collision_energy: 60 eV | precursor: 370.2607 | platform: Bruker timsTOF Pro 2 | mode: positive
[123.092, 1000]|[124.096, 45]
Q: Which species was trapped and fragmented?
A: [M+H]+
Q: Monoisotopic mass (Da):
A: 369.2529
Q: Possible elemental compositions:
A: C21H31N5O (+1.5 ppm), C17H36FNO6 (+2.1 ppm), C20H35NO5 (+5.1 ppm), C16H37FN3O3P (-6.0 ppm), C13H32FN7O4 (+9.3 ppm); 19 CHNOPSFCl formulas within 10 ppm
Q: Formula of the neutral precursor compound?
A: C21H31N5O
Q: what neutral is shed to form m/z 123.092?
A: C14H21N3O
Q: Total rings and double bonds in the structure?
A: 9
Q: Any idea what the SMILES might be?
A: Cc1nn(C)c(C)c1CNCc1cccc(CN2CCCC(C(N)=O)C2)c1
